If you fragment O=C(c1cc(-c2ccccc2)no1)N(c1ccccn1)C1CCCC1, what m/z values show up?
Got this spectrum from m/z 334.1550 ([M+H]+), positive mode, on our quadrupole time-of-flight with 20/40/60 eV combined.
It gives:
334.156;20% = C20H20N3O2+ / 266.093;98% = C15H12N3O2+ / 238.098;14% = C14H12N3O+ / 171.056;17% = C10H7N2O+ / 149.036;15% / 146.061;17% = C9H8NO+ / 144.045;63% = C9H6NO+ / 121.040;100% = C6H5N2O+ / 118.066;7% = C8H8N+ / 116.050;16% = C8H6N+ / 95.061;13% = C5H7N2+ / 78.035;34% = C5H4N+ / 77.040;21% = C6H5+
